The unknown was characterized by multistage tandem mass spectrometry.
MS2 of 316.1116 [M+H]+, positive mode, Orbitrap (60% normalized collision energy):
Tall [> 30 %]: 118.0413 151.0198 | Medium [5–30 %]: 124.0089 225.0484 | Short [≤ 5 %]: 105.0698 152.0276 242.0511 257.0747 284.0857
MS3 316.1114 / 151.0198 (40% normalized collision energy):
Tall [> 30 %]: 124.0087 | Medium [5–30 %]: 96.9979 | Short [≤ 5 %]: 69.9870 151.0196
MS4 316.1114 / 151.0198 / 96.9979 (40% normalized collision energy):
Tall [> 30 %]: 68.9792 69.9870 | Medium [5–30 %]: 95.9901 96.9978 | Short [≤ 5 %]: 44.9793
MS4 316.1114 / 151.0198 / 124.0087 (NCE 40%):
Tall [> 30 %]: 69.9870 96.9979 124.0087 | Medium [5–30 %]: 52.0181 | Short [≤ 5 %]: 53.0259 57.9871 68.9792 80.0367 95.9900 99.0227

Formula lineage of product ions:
C16H18N3O2S+, minus C10H13O2 gives C6H5N3S+, minus C2H2N2 gives C4H3NS+
C16H18N3O2S+, minus C10H13O2 gives C6H5N3S+, minus CHN gives C5H4N2S+
- State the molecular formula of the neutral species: C16H17N3O2S
- Propose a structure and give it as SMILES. COc1ccccc1C(CNc1ncnc2ccsc12)OC
